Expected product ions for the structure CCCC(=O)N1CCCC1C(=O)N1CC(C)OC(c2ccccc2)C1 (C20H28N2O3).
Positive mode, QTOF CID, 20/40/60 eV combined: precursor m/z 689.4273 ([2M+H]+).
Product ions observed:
LARGE (30-100%) | 140.105 [C8H14NO+]	168.102 [C9H14NO2+]	345.218 [C20H29N2O3+]
MEDIUM (5-30%) | 70.065 [C4H8N+]	275.175 [C16H23N2O2+]
Ion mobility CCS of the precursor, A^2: 272.9
